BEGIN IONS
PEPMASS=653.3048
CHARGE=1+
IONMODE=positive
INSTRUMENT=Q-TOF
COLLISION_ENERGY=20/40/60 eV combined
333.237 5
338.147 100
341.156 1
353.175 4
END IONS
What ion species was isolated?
[2M+Na]+
Give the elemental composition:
C17H21N3O3
Looking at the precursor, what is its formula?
C34H42N6NaO6+
Identify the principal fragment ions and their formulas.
338.147 C17H21N3NaO3+
